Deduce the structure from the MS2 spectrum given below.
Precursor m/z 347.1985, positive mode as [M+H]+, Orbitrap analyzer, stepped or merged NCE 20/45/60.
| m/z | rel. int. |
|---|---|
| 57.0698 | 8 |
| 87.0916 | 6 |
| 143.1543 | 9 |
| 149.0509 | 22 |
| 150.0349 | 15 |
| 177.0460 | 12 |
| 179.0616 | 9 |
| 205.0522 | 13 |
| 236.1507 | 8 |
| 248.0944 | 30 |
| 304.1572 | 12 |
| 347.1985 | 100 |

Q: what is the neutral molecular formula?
C17H23FN6O
Predicted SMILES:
CC(C)CN1CCN(C(=O)c2n[nH]nc2Nc2ccccc2F)CC1
Identify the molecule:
{5-[(2-fluorophenyl)amino]-1H-1,2,3-triazol-4-yl}[4-(2-methylpropyl)piperazin-1-yl]methanone
